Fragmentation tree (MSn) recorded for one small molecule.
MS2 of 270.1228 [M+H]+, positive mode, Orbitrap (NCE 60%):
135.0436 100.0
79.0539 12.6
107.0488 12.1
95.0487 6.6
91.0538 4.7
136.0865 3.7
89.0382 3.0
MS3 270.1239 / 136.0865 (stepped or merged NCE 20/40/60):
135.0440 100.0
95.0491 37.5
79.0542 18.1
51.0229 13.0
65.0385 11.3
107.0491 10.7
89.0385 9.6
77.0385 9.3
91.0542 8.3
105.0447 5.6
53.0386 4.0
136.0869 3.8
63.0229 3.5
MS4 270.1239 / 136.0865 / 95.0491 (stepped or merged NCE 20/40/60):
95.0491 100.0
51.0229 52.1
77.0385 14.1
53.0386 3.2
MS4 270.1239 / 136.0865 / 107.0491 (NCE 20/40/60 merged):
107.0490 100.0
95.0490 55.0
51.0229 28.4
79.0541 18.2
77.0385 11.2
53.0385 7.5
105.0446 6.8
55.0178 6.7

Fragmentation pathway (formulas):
C15H16N3O2+, minus C8H6O2 gives C7H10N3+
formula: C15H15N3O2
smiles: O=C(O)c1cccc(CNc2ncnc3c2CCC3)c1
